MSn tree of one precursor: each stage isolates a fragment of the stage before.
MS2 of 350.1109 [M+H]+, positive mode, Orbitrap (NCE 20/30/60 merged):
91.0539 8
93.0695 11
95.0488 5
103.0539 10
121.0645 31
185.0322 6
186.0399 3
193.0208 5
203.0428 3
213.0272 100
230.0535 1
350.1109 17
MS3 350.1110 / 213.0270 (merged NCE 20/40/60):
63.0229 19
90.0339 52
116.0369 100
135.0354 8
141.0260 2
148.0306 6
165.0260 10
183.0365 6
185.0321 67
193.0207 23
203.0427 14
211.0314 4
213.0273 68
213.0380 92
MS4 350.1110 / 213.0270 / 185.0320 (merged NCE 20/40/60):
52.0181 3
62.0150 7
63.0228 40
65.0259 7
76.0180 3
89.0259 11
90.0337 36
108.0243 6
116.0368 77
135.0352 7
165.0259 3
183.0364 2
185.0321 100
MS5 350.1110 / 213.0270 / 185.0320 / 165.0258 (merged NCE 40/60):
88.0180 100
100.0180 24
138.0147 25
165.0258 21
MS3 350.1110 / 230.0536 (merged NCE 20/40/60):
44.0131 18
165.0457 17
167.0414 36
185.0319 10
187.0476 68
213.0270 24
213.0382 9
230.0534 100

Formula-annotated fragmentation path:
C17H15F3N3O2+, minus C8H11NO gives C9H4F3N2O+, minus CO gives C8H4F3N2+, minus FH gives C8H3F2N2+
C17H15F3N3O2+, minus C8H8O gives C9H7F3N3O+
What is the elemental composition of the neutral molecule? C17H14F3N3O2
Connectivity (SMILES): O=C(NCCc1ccc(O)cc1)c1ccc2nc(C(F)(F)F)[nH]c2c1
